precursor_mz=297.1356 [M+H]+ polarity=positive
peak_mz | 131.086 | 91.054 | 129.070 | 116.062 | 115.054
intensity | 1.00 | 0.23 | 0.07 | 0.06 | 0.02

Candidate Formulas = C13H17FN4O3 (-0.5 ppm), C14H21N2O3P (-2.2 ppm), C16H16N4O2 (+3.4 ppm), C8H21ClN8S (-5.1 ppm); 29 CHNOPSFCl formulas within 10 ppm
Formula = C16H16N4O2
Fragments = 131.086 C10H11+; 129.070 C10H9+; 116.062 C9H8+; 91.054 C7H7+
Smiles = Cc1nc(Cc2noc(C3CCCc4ccccc43)n2)no1
Instrument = Bruker timsTOF Pro 2
Collision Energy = 40 eV
Ccs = 165.0
